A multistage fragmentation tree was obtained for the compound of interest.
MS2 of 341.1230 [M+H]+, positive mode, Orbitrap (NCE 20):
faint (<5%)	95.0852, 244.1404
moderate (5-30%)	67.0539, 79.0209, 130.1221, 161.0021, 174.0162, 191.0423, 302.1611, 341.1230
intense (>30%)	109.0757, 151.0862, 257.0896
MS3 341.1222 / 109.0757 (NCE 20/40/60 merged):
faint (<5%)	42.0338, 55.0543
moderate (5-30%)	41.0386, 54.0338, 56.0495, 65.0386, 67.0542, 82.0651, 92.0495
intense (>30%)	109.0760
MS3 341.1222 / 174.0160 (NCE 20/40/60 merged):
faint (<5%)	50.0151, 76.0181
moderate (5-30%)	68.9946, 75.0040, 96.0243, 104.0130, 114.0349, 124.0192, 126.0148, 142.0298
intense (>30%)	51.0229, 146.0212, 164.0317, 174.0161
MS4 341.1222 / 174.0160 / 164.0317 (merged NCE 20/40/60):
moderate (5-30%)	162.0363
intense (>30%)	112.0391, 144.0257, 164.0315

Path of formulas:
C15H16F3N4O2+, minus C9H7F3N2O2 gives C6H9N2+
C15H16F3N4O2+, minus C8H13N3O gives C7H3F3NO+
FORMULA: C15H15F3N4O2
SMILES: Cc1nc(C2(NC(=O)c3ccc(C(F)(F)F)nc3)CCCC2)no1
